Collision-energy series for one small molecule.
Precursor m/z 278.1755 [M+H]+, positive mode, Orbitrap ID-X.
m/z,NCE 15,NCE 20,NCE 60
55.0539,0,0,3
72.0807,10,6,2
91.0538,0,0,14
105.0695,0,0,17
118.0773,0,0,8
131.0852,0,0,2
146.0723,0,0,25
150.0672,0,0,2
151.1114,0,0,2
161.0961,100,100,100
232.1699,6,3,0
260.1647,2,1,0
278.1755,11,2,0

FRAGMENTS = 161.0961 C11H13O+; 146.0723 C10H10O+
FORMULA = C16H23NO3
SMILES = CC(C)C(NC(=O)c1ccc(C(C)(C)C)cc1)C(=O)O
